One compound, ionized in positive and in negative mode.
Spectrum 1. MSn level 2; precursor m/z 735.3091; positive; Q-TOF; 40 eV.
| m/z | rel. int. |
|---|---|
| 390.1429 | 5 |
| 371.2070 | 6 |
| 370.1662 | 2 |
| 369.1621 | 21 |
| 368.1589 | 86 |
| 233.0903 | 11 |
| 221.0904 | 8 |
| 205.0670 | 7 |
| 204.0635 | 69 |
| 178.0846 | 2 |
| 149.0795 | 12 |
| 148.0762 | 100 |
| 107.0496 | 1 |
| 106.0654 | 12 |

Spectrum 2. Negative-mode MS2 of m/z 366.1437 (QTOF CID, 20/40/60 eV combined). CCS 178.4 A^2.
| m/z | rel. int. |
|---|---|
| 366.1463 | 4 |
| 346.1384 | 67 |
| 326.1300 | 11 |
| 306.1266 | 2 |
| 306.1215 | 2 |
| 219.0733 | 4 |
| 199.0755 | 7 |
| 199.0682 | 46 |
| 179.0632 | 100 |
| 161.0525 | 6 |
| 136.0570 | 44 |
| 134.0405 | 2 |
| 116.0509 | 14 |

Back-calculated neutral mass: 367.1509 from 735.3091 as [2M+H]+, 367.1510 from 366.1437 as [M-H]-.
formula	C18H20F3N3O2
fragments	from the [M-H]- precursor, 346.1384 C18H18F2N3O2-; 326.1300 C18H17FN3O2-; 136.0570 C8H7FN-; 116.0509 C8H6N-
name	N-[(4-acetamidophenyl)methyl]-2,5-dimethyl-1-(2,2,2-trifluoroethyl)-1H-pyrrole-3-carboxamide
smiles	CC(=O)Nc1ccc(CNC(=O)c2cc(C)n(CC(F)(F)F)c2C)cc1
